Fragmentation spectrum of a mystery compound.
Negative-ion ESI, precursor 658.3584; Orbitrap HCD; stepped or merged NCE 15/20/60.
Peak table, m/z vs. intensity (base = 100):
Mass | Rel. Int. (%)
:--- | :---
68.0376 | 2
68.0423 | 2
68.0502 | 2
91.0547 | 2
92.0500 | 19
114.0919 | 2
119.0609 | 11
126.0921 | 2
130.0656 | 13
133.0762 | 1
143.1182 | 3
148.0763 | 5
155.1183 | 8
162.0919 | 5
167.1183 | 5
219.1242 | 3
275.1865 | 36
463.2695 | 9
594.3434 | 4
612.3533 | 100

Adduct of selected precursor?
[M+HCOO]-
Enter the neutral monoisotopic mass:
613.3628
Formula, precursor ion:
C37H48N5O6-
Fragment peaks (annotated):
612.3533 C36H46N5O4-; 463.2695 C27H35N4O3-; 167.1183 C9H15N2O-; 162.0919 C10H12NO-; 155.1183 C8H15N2O-; 130.0656 C9H8N-; 119.0609 C7H7N2-; 92.0500 C6H6N-
Formula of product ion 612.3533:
C36H46N5O4-
Which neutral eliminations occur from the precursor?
CH2O2 (formic acid from the adduct) to 612.3533
Candidate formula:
C36H47N5O4
Double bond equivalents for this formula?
16
Which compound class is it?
Amino acids, peptides, and analogues
Which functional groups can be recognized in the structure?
amide, alcohol, tertiary amine, benzene ring, pyridine, piperazine
Structure, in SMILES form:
CC(C)(C)NC(=O)C1CN(Cc2cccnc2)CCN1CC(O)CC(Cc1ccccc1)C(=O)NC1c2ccccc2CC1O
What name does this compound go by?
indinavir
